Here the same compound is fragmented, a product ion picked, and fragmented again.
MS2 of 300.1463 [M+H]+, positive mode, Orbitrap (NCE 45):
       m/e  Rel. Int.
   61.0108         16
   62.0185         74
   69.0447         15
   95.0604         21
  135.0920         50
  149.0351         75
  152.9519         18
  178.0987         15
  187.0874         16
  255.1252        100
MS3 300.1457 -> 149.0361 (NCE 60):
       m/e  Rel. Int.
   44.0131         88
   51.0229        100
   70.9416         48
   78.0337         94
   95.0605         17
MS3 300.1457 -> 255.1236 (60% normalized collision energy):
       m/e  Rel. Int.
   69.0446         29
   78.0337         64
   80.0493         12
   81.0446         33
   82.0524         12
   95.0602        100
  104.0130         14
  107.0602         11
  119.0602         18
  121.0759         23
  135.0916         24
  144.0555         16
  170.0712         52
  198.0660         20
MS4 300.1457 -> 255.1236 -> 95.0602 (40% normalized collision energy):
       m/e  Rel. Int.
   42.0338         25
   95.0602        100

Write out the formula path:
C15H18N5O2+ -(CH3NO)-> C14H15N4O+ -(C9H8N2O)-> C5H7N2+
Anyone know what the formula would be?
C15H17N5O2
Assigned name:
5-[3-(1H-imidazol-2-yl)piperidine-1-carbonyl]pyridine-2-carboxamide
Elucidated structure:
NC(=O)c1ccc(C(=O)N2CCCC(c3ncc[nH]3)C2)cn1
